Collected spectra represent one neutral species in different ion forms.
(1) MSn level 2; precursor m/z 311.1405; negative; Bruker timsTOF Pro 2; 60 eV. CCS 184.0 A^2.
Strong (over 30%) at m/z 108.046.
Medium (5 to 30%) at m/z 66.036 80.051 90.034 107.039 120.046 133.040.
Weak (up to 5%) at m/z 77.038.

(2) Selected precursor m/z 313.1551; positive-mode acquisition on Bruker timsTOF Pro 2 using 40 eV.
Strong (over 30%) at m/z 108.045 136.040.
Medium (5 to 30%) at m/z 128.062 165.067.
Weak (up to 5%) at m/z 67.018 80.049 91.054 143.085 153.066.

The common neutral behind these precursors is 312.1478 from 311.1405 as [M-H]-; 312.1478 from 313.1551 as [M+H]+.
1. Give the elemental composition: C18H20N2O3
2. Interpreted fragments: from the [M+H]+ precursor, 165.067 C8H9N2O2+, 136.040 C7H6NO2+, 128.062 C10H8+, 108.045 C6H6NO+, 91.054 C7H7+
3. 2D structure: Cc1cc(C(=O)NCC2CCOC2c2ccccc2)cc(O)n1
